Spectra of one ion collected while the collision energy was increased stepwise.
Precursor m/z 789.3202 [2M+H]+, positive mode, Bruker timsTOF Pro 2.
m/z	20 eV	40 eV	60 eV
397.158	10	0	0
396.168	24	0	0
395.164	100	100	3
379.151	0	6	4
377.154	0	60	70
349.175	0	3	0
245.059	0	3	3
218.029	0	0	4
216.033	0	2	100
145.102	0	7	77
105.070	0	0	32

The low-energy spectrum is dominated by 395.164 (C19H27N2O5S+), the high-energy spectrum by 216.033 (C8H10NO4S+).
Q: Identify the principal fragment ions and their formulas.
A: 395.164 C19H27N2O5S+; 216.033 C8H10NO4S+; 145.102 C11H13+; 105.070 C8H9+
Q: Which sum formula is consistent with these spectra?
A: C19H26N2O5S
Q: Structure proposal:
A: O=S(=O)(c1cc(C(=O)NCC(CO)Cc2ccc(C)cc2)oc1C)N(C)C
